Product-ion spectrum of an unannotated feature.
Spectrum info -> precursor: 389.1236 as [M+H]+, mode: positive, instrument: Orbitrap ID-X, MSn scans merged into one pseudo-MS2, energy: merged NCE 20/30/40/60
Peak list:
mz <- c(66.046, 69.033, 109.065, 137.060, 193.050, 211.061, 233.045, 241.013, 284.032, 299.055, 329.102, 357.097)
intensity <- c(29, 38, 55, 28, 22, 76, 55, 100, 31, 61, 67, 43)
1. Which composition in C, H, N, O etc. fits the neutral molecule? C20H20O8
2. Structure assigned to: 3-O-methylfunicone
3. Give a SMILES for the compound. O(C)C(=O)c1cc(OC)cc(OC)c1C(=O)c1coc(C=CC)c(OC)c1=O
4. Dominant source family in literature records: Trichocomaceae
